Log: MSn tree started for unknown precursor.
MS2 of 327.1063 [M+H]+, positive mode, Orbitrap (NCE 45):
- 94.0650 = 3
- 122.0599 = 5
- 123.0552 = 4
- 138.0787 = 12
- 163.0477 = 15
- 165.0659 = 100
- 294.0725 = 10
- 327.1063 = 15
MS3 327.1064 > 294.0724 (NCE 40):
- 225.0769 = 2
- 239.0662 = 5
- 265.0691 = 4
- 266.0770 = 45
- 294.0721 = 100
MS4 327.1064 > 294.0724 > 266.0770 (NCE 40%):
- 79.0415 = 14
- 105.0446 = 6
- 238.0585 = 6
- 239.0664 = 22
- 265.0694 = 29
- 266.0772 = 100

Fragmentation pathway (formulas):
C14H14F3N4O2+ -(CH5O)-> C13H9F3N4O+ -(CO)-> C12H9F3N4+
1. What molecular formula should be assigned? C14H13F3N4O2
2. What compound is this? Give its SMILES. COc1cc(CNC(=O)c2cc(C(F)(F)F)nc(C)n2)ccn1
